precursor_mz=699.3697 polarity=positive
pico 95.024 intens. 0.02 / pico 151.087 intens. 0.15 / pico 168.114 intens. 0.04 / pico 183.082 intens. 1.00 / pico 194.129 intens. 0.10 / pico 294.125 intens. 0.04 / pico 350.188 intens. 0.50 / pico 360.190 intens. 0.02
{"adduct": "[2M+H]+", "formula": "C18H24FN3O3", "fragments": "350.188 C18H25FN3O3+; 294.125 C14H17FN3O3+", "smiles": "COc1cc(F)c(C(C)NC(=O)c2cnn(C(C)(C)C)c2)cc1OC", "instrument": "Bruker timsTOF Pro 2", "collision_energy": "stepped 20/40/60 eV", "ccs": "267.4"}
